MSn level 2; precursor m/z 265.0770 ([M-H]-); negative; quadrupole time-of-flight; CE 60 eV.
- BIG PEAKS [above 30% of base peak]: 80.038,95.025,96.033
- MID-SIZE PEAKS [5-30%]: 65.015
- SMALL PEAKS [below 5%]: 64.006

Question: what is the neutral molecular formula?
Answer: C11H14N4O2S
Question: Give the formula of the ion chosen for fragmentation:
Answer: C11H13N4O2S-
Question: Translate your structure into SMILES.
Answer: Cc1cccc(N(C)S(=O)(=O)c2cnc(C)[nH]2)n1
